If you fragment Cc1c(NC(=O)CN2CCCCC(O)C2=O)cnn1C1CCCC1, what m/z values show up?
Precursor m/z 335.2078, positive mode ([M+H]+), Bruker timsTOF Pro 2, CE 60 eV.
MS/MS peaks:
LARGE at m/z 114.0922, 85.0658.
MEDIUM at m/z 142.0857, 96.0814, 86.0974, 79.0559, 70.0667.
SMALL at m/z 81.0460.
